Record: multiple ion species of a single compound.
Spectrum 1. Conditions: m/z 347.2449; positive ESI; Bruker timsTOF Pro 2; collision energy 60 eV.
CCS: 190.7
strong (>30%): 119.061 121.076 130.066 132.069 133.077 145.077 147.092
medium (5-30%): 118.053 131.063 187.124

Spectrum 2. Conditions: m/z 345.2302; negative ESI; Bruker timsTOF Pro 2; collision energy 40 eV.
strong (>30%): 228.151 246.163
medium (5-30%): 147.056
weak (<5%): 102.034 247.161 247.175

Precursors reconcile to 346.2376 from 347.2449 as [M+H]+, 346.2375 from 345.2302 as [M-H]-.
Q: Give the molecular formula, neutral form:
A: C19H30N4O2
Q: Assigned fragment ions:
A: from the [M-H]- precursor, 228.151 C14H18N3-, 147.056 C8H7N2O-, 102.034 C7H4N-
Q: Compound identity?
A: 1-(2-{[2-(azepan-1-yl)phenyl]amino}acetyl)-3-(2-methylpropyl)urea
Q: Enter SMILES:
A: CC(C)CNC(=O)NC(=O)CNc1ccccc1N1CCCCCC1
